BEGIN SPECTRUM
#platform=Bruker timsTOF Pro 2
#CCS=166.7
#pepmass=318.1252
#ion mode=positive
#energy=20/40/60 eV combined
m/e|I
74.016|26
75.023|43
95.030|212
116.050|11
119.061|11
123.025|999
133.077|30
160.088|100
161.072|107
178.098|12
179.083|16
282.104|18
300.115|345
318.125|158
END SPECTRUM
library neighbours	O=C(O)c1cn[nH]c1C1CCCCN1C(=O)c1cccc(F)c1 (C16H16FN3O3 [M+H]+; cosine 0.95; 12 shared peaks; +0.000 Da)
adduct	[M+H]+
candidate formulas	C16H16FN3O3 (+1.1 ppm), C11H19F4N3OS (-1.8 ppm), C16H19ClF3N (+6.7 ppm), C11H19N5O4S (+6.8 ppm), C9H21FN3O6P (+8.6 ppm); 50 CHNOPSFCl formulas within 10 ppm
formula	C16H16FN3O3
fragments	300.115 C16H15FN3O2+, 123.025 C7H4FO+, 95.030 C6H4F+, 75.023 C6H3+
rdbe	10
smiles	O=C(O)c1cn[nH]c1C1CCCCN1C(=O)c1ccccc1F
